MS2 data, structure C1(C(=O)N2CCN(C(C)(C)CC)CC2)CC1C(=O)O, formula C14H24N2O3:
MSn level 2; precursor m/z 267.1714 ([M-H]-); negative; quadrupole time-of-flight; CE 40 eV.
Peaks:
82.030 (10, C4H4NO-), 83.051 (12, C5H7O-), 84.046 (11, C4H6NO-), 97.066 (9, C6H9O-), 106.066 (11, C7H8N-), 110.061 (87, C6H8NO-), 124.077 (18, C7H10NO-), 138.092 (6, C8H12NO-), 153.104 (38, C8H13N2O-), 154.124 (100, C9H16NO-), 197.165 (27, C11H21N2O-), 267.169 (9, C14H23N2O3-)
CCS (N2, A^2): 173.6
